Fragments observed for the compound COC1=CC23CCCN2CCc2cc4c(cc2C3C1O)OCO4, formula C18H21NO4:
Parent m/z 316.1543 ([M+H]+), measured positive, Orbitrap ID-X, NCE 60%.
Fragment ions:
> 149.0596/25 (C9H9O2+)
> 150.0912/10 (C9H12NO+)
> 187.0757/17 (C12H11O2+)
> 214.0868/37 (C13H12NO2+)
> 228.1024/28 (C14H14NO2+)
> 229.1102/100 (C14H15NO2+)
> 242.1184/12 (C15H16NO2+)
> 284.1295/11 (C17H18NO3+)
